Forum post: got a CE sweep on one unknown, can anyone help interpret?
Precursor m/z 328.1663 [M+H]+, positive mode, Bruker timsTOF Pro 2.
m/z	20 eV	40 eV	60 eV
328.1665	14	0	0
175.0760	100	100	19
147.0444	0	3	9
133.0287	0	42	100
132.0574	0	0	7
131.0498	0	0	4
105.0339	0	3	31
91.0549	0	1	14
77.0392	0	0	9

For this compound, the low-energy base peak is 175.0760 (C11H11O2+) and the high-energy base peak is 133.0287 (C8H5O2+).
{"fragments": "175.0760 C11H11O2+, 133.0287 C8H5O2+, 105.0339 C7H5O+, 91.0549 C7H7+", "formula": "C18H21N3O3", "smiles": "Cc1nc(C2CCCN2C(=O)c2cccc3c2OC(C)C3C)no1"}
